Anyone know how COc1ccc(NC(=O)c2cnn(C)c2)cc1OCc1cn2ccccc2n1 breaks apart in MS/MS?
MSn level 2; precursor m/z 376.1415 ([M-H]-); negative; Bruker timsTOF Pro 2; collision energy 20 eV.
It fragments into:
201.0794;2
230.0558;88 [C11H8N3O3-]
244.0705;3 [C12H10N3O3-]
245.0805;100
361.1173;35 [C19H15N5O3-]
376.1421;50 [C20H18N5O3-]
